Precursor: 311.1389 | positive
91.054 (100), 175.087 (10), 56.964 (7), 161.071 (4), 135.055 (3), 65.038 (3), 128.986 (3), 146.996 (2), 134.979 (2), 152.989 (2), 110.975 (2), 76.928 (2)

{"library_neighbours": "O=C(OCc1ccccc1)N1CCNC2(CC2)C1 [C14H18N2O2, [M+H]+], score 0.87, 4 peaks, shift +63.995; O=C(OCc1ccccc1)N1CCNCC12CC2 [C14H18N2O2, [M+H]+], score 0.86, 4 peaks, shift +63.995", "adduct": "[M+H]+", "neutral_mass": "310.1317", "candidate_formulas": "C18H18N2O3 (-0.4 ppm), C10H20ClFN6O2 (-1.3 ppm), C14H22F3O2P (+2.2 ppm), C13H21F3N2OS (-3.4 ppm), C11H15FN8O2 (+4.6 ppm); 20 CHNOPSFCl formulas within 5 ppm", "formula": "C18H18N2O3", "fragments": "175.087 C10H11N2O+; 161.071 C9H9N2O+; 91.054 C7H7+", "diagnostic_ions": "91.054 = benzyl/tropylium", "groups": "alcohol; benzene ring; pyridine; pyrimidine", "smiles": "Cc1nc2c(OCc3ccccc3)cccn2c(=O)c1CCO", "instrument": "Orbitrap ID-X", "collision_energy": "60% (normalized)"}
